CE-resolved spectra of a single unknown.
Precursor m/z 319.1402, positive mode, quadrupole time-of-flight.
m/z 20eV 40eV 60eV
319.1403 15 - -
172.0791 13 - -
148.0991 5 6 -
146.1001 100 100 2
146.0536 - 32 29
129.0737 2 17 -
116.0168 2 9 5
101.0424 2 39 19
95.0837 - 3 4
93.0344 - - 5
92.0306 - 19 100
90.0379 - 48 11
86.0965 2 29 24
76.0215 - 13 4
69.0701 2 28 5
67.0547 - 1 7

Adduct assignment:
[M+H]+
Molecular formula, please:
C13H20F2N4OS
Structure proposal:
CC(C)C1CN(C(=O)Nc2cnn(CC(F)F)c2)CCS1
